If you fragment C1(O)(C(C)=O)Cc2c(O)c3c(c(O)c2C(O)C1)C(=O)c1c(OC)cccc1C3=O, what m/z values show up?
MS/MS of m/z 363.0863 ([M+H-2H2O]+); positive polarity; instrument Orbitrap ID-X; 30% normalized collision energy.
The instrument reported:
Masse 43.0176, Int. 5 C2H3O+
Masse 306.0520, Int. 11 C18H10O5+
Masse 321.0756, Int. 100 C19H13O5+
Masse 363.0856, Int. 52 C21H15O6+
